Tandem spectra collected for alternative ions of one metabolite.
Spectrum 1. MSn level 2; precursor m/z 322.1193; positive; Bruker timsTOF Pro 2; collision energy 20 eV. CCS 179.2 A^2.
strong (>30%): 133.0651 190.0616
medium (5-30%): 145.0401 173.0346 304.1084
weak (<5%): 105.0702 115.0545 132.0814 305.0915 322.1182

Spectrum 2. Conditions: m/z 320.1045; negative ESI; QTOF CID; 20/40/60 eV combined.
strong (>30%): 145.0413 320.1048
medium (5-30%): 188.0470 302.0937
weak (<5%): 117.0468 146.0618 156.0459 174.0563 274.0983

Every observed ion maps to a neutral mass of 321.1120 from 322.1193 as [M+H]+; 321.1118 from 320.1045 as [M-H]-.
Composition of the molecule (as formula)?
C18H15N3O3
Fragment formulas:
from the [M-H]- precursor, 302.0937 C18H12N3O2-, 188.0470 C9H6N3O2-, 174.0563 C10H8NO2-, 145.0413 C8H5N2O-
Translate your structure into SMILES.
O=C(NC1c2ccccc2CC1O)c1nc2ccccc2c(=O)[nH]1
Name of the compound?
N-[(1S,2R)-2-hydroxy-2,3-dihydro-1H-inden-1-yl]-4-oxo-3,4-dihydroquinazoline-2-carboxamide
